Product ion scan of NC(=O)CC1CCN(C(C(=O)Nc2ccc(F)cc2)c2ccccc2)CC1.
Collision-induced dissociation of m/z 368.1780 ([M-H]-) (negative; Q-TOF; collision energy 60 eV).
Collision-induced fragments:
[110.0408, 100] (C6H5FN-), [226.0689, 39] (C14H9FNO-), [121.0659, 5] (C8H9O-)
Collision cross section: 192.2
